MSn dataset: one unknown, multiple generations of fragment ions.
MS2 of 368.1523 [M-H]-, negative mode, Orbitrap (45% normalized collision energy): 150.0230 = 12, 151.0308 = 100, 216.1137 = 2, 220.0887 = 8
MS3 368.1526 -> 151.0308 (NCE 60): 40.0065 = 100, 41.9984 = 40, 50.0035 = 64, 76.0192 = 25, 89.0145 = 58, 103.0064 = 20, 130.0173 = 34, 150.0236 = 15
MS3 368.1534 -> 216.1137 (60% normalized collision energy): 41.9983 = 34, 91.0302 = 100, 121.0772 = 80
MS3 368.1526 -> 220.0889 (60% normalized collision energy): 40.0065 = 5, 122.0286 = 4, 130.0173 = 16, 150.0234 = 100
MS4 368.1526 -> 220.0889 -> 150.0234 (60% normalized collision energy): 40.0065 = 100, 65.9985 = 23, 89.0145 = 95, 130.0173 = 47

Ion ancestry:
C19H19FN5O2- -(C12H15N3O)-> C7H4FN2O-
C19H19FN5O2- -(C7H5FN2O)-> C12H14N3O-
C19H19FN5O2- -(C8H8N2O)-> C11H11FN3O- -(C4H8N)-> C7H3FN2O-
{"formula": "C19H20FN5O2", "smiles": "O=C(c1n[nH]c2c1CCCC2)N1CCC(Nc2nc3c(F)cccc3o2)C1"}
